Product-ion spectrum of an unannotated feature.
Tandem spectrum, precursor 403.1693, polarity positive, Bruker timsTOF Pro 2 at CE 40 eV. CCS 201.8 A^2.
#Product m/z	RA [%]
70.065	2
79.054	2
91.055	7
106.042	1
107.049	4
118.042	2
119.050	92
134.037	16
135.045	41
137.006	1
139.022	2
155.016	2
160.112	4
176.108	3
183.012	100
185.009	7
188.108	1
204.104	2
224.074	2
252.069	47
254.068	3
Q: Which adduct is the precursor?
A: [M+H]+
Q: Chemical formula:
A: C21H26N2O4S
Q: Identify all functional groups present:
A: amide; sulfonamide; benzene ring; pyrrolidine
Q: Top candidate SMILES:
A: c1cccc(OCCC)c1NC(=O)c1cc(S(=O)(=O)N2CCCC2)ccc1C
